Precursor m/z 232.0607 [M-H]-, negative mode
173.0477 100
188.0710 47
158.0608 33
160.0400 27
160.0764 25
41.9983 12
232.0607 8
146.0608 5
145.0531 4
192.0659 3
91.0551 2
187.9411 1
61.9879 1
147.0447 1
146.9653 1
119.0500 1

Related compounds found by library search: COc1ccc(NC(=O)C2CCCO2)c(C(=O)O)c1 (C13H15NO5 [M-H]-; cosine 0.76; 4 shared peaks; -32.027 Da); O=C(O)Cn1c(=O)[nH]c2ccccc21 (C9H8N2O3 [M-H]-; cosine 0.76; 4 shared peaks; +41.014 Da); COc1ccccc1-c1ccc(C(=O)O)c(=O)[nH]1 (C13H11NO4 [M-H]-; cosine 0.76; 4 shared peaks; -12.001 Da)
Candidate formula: C12H11NO4
Precursor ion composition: C12H10NO4-
Enter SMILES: O=C1c2cc(C)ccc2C(=O)N1C(C)C(=O)O
MS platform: Orbitrap ID-X, MSn scans merged into one pseudo-MS2
Energy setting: stepped or merged NCE 15/20/40/60
